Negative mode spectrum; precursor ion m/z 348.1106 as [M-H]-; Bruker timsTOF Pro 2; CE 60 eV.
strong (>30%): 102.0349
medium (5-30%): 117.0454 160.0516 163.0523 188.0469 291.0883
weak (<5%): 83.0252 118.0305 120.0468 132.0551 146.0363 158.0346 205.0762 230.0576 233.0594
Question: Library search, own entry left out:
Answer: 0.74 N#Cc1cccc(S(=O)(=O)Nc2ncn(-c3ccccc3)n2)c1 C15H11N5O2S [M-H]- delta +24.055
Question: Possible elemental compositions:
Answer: C18H15N5O3 (+1.1 ppm), C12H21Cl2N7O (-1.7 ppm), C17H19NO7 (+4.9 ppm), C16H14F3N5O (+8.1 ppm); 77 CHNOPSFCl formulas within 10 ppm
Question: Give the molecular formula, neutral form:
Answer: C18H15N5O3
Question: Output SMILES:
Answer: Cc1nnc(-c2ccc(C(=O)Nc3ncnc4oc(C)c(C)c34)cc2)o1
Question: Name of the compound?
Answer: N-{5,6-dimethylfuro[2,3-d]pyrimidin-4-yl}-4-(5-methyl-1,3,4-oxadiazol-2-yl)benzamide
